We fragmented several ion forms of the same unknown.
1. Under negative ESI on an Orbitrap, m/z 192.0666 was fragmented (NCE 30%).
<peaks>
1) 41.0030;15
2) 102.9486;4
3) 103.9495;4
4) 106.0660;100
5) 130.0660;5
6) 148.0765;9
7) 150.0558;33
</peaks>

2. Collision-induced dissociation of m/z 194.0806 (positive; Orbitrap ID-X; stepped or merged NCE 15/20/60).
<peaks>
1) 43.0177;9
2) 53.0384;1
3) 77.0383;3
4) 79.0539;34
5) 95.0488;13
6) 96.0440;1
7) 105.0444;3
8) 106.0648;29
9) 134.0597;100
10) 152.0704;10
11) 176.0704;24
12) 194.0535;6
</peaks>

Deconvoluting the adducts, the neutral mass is 193.0739 from 192.0666 as [M-H]-, 193.0733 from 194.0806 as [M+H]+.
FORMULA: C10H11NO3
FRAGMENTS: from the [M-H]- precursor, 150.0558 C8H8NO2-, 148.0765 C9H10NO-, 130.0660 C9H8N-, 106.0660 C7H8N-, 41.0030 C2HO-
SMILES: CC(=O)Nc1c(C)cccc1C(=O)O
NAME: 2-Acetamido-3-methylbenzoic acid
